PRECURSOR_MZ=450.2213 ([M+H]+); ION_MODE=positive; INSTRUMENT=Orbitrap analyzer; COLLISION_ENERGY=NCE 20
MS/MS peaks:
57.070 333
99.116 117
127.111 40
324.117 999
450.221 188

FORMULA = C23H32FN3O3S
PRECURSOR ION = C23H33FN3O3S+
SMILES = CCCC(CCC)C(=O)N1CCCN(C2=NS(=O)(=O)C(c3ccc(F)cc3)=C2C)CC1
NAME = 1-{4-[5-(4-FLUOROPHENYL)-4-METHYL-1,1-DIOXIDO-3-ISOTHIAZOLYL]-1,4-DIAZEPAN-1-YL}-2-PROPYL-1-PENTANONE
